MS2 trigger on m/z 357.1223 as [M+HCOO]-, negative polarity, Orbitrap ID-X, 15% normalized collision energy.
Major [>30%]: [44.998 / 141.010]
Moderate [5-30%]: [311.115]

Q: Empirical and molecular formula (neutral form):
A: C15H21ClN2O3
Q: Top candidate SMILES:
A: Cc1cc(Cl)ccc1OCCCC(=O)NN1CCOCC1
